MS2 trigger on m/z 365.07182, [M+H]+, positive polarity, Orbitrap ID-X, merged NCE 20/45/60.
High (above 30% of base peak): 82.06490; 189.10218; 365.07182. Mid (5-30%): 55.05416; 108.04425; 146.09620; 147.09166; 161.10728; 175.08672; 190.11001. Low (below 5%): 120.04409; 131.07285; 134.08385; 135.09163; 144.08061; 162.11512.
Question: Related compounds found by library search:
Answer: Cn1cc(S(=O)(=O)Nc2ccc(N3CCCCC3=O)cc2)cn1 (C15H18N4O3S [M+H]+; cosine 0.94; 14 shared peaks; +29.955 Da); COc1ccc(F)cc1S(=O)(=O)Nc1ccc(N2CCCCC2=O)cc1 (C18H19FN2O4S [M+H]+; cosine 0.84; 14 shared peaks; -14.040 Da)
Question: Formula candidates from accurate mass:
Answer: C17H17ClN2O3S (-0.8 ppm), C12H18Cl2N6OS (+1.5 ppm), C14H12N4O8 (-2.7 ppm); 74 CHNOPSFCl formulas within 5 ppm
Question: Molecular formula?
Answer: C17H17ClN2O3S
Question: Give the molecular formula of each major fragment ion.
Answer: 190.11001 C11H14N2O+; 189.10218 C11H13N2O+; 175.08672 C10H11N2O+; 161.10728 C10H13N2+; 147.09166 C9H11N2+; 146.09620 C10H12N+; 82.06490 C5H8N+; 55.05416 C4H7+
Question: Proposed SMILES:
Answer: O=C1CCCCN1c1ccc(NS(=O)(=O)c2ccccc2Cl)cc1
